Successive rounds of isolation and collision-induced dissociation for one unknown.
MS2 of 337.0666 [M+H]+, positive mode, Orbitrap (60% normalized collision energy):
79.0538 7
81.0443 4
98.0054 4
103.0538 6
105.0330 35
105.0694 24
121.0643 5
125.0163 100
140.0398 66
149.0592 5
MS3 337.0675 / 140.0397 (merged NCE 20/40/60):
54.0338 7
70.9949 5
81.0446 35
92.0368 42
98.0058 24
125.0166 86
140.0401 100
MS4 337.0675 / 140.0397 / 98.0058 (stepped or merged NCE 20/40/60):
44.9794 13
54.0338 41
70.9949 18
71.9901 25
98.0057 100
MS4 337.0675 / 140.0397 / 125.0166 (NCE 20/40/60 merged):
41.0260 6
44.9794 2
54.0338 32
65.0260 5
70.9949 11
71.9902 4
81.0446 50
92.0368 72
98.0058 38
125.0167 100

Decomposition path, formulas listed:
C15H17N2O3S2+, minus C9H9O3S gives C6H8N2S+, minus C2H4N gives C4H4NS+
C15H17N2O3S2+, minus C9H9O3S gives C6H8N2S+, minus CH3 gives C5H5N2S+
Question: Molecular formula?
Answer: C15H16N2O3S2
Question: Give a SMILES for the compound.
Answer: CSc1ccc(NS(=O)(=O)c2cccc3c2OCCC3)nc1
